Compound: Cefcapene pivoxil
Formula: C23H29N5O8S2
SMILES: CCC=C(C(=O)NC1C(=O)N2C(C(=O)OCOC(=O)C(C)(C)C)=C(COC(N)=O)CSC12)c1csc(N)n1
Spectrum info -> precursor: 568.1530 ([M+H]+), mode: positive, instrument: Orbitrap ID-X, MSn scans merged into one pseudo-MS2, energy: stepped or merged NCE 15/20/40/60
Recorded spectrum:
57.0699:561[C4H9+] 94.0652:849[C6H8N+] 98.0059:135[C4H4NS+] 111.0264:180 125.0168:177[C5H5N2S+] 136.0217:391[C7H6NS+] 152.0278:129[C6H6N3S+] 153.0483:700[C7H9N2S+] 163.0326:166[C8H7N2S+] 180.0228:600[C7H6N3OS+] 181.0432:175[C8H9N2OS+] 190.0435:100[C9H8N3S+] 208.0542:999[C9H10N3OS+] 347.0635:181 479.1417:114[C21H27N4O5S2+] 507.1360:392[C22H27N4O6S2+]
